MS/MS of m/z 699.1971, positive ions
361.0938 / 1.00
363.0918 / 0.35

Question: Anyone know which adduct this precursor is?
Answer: [2M+Na]+
Question: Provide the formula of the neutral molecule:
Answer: C17H15ClN6
Question: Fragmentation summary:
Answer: 361.0938 C17H15ClN6Na+
Question: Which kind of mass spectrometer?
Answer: Bruker timsTOF Pro 2
Question: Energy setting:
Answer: stepped 20/40/60 eV
Question: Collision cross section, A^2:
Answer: 242.1
